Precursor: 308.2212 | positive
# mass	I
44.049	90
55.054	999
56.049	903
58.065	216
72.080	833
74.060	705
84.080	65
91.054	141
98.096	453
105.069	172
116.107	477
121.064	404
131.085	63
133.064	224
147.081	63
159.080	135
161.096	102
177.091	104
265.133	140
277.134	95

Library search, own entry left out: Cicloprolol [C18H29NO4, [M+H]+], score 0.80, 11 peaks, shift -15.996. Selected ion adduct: [M+H]+. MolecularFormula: C18H29NO3. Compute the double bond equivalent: 5. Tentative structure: c1(CCOCC2CC2)ccc(OCC(O)CNC(C)C)cc1. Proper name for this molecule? Levobetaxolol. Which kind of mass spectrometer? Orbitrap ID-X. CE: 45% (normalized).
